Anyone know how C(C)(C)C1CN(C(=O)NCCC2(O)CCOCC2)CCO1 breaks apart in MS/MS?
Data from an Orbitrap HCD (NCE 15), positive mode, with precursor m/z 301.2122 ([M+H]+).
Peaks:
130.123 (13, C7H16NO+), 156.102 (20, C8H14NO2+), 173.128 (8, C8H17N2O2+), 185.128 (31, C9H17N2O2+), 253.191 (5, C14H25N2O2+), 265.191 (12, C15H25N2O2+), 283.201 (100, C15H27N2O3+), 301.212 (11, C15H29N2O4+)
